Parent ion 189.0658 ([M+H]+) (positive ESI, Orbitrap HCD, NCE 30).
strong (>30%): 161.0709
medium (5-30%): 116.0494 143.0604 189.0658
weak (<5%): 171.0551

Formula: C10H8N2O2
Smiles: Nc1cc(C(=O)O)nc2ccccc12
Name: 4-Aminoquinoline-2-carboxylic acid
